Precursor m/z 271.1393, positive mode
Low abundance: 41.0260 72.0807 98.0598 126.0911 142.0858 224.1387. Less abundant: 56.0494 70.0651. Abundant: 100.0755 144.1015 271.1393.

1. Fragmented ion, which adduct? [M+H]+
2. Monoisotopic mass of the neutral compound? 270.1328
3. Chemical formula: C11H18N4O4
4. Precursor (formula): C11H19N4O4+
5. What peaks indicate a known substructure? 100.0755 = methylene-morpholinium
6. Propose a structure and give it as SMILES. Cc1ncc([N+](=O)[O-])n1CC(O)CN1CCOCC1
7. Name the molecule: Morinidazole (R enantiomer)
8. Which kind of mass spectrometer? Orbitrap ID-X, MSn scans merged into one pseudo-MS2
9. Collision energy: NCE 20/30/40/60 merged
